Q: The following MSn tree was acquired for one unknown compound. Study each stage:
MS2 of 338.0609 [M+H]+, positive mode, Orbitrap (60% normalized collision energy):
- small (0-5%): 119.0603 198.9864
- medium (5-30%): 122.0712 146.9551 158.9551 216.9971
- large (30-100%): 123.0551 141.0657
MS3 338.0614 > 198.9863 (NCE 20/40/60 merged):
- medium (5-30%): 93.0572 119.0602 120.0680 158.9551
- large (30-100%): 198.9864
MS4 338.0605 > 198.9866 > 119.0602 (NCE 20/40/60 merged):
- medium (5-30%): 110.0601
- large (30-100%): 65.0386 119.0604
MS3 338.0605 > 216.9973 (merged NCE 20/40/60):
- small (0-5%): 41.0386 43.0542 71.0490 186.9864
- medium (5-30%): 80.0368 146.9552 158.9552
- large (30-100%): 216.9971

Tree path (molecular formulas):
C13H17BrN5O+ -(C6H9N3O)-> C7H8BrN2+ -(BrH)-> C7H7N2+
Formula: C13H16BrN5O
Smiles: c1c(C(=O)N2CC(Cn3cc(Br)cn3)C2)nn(C)c1C
